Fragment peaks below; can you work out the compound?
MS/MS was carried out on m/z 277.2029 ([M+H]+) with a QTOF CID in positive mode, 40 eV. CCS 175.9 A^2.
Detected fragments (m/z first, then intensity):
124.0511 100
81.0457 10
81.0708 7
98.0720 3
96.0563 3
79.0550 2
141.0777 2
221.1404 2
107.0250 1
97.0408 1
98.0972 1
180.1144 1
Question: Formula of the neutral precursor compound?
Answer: C15H24N4O
Question: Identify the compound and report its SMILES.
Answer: CCC(C)n1ncc(NC(=O)NC2CC=CCC2)c1C
Question: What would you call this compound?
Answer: 3-[1-(butan-2-yl)-5-methyl-1H-pyrazol-4-yl]-1-(cyclohex-3-en-1-yl)urea
